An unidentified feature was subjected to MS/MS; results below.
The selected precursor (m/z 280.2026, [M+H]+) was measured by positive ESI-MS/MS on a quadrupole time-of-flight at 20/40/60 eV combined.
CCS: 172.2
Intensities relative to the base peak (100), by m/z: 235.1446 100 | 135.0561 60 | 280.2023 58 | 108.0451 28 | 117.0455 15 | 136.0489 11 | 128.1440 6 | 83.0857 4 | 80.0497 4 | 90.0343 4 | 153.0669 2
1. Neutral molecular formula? C15H25N3O2
2. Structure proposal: Cc1cc(O)nc(C(=O)NC(CC(C)C)CN(C)C)c1
